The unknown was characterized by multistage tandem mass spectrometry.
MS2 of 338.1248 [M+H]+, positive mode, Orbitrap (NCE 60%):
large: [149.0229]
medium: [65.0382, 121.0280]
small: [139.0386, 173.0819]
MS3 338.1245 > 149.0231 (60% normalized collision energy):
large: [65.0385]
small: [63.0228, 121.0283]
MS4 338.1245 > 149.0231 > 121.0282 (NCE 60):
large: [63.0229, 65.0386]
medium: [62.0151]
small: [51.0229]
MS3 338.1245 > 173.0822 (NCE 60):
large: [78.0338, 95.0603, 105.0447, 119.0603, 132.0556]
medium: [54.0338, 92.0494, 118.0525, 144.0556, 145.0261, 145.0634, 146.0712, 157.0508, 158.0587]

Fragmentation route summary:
C17H16N5O3+ -(C9H11N5)-> C8H5O3+ -(CO)-> C7H5O2+
C17H16N5O3+ -(C8H7NO3)-> C9H9N4+
Question: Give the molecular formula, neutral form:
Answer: C17H15N5O3
Question: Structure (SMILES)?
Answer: Cn1cc(-c2nccnc2CNC(=O)c2ccc3c(c2)OCO3)cn1
